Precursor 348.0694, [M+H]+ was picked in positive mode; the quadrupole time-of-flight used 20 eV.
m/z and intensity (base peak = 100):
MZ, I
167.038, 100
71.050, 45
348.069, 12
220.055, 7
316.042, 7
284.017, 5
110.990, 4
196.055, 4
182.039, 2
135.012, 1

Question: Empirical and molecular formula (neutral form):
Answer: C12H17N3O5S2
Question: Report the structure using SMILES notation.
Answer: COCC(CS(=O)(=O)NCc1noc(-c2cccs2)n1)OC
